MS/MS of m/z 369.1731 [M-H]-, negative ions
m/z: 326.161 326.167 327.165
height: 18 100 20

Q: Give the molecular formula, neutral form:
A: C20H23FN4O2
Q: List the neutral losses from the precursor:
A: CHNO (isocyanic acid) to 326.167
Q: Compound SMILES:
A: N1(C(N)=O)CCCN(C(C(=O)Nc2ccc(F)cc2)c2ccccc2)CC1
Q: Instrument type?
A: Bruker timsTOF Pro 2
Q: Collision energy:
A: 20/40/60 eV combined
Q: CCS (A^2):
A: 198.4
